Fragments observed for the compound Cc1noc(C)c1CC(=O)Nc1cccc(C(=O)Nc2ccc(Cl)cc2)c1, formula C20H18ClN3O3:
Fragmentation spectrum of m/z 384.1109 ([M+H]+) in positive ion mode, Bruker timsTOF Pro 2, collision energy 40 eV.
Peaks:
106.0661 | 0.032 = C7H8N+
110.0608 | 0.183 = C6H8NO+
118.0663 | 0.055 = C8H8N+
120.0459 | 0.031 = C7H6NO+
132.0814 | 0.029
138.0559 | 0.021 = C7H8NO2+
146.0252 | 0.080 = C8H4NO2+
146.0610 | 0.084 = C9H8NO+
158.0845 | 0.023
159.0929 | 0.128
160.0770 | 0.050
170.0614 | 0.025
172.0643 | 0.021
183.0931 | 0.025
186.0797 | 0.021
187.0879 | 0.049
188.0714 | 0.031
214.0744 | 0.033
229.0978 | 0.065 = C13H13N2O2+
257.0924 | 1.000 = C14H13N2O3+
CCS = 192.1
